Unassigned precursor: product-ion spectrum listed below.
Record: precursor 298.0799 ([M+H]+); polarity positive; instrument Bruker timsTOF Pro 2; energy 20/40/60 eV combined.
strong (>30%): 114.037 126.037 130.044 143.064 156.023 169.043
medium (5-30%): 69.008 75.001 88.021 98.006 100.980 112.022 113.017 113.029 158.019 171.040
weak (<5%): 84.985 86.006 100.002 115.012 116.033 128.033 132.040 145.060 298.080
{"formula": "C11H15N5OS2", "smiles": "CCc1nnc(NC(=O)NCC(C)c2nccs2)s1"}
